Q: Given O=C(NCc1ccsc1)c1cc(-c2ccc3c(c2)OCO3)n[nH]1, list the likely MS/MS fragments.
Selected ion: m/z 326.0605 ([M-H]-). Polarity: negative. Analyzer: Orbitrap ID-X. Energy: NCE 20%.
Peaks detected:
186.0667:6 187.0507:21 258.0876:68 298.0648:4 326.0602:100
